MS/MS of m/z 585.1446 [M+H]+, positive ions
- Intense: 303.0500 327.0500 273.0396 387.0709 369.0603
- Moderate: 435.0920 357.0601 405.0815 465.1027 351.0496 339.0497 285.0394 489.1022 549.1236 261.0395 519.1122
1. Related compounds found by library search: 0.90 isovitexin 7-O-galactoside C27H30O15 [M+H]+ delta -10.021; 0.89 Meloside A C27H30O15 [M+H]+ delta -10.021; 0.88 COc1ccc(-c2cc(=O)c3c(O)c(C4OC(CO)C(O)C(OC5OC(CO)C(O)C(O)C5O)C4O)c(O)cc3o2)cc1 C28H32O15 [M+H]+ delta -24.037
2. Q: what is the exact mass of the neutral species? 584.1377
3. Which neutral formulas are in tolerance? C25H28O16 (-0.7 ppm), C31H25F5N2S2 (-1.0 ppm), C22H25F5N4O7S (+1.6 ppm), C27H21F4N6O3P (+4.2 ppm); 447 CHNOPSFCl formulas within 5 ppm
4. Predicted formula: C25H28O16
5. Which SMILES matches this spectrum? O=c1c2cc(OC3OC(CO)C(O)C(O)C3O)c(O)cc2oc2cc(O)c(C3OC(CO)C(O)C(O)C3O)c(O)c12
6. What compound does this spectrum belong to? Neomangiferin
7. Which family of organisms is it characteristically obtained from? Gentianaceae
8. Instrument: Orbitrap ID-X
9. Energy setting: 30% (normalized)
